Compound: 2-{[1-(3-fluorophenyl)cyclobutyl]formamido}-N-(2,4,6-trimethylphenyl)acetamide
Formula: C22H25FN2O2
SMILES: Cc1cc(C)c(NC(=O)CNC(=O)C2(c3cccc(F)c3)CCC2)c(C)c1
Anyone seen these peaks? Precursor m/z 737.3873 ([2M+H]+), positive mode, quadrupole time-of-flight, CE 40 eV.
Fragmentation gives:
136.112 / 999 <C9H14N+>, 206.096 / 102, 149.076 / 83 <C10H10F+>, 150.079 / 64, 135.082 / 56
Collision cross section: 264.6
